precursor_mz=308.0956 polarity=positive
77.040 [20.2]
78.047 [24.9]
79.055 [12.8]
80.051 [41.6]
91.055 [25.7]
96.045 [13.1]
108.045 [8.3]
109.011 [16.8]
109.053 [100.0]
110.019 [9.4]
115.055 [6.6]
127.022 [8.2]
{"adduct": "[M+H]+", "formula": "C15H17NO4S", "fragments": "109.053 C6H7NO+, 91.055 C7H7+, 80.051 C5H6N+, 78.047 C6H6+, 77.040 C6H5+", "smiles": "CCOc1ccc(C)cc1S(=O)(=O)Nc1cccc(O)c1", "instrument": "Bruker timsTOF Pro 2", "collision_energy": "60 eV", "ccs": "166.4"}
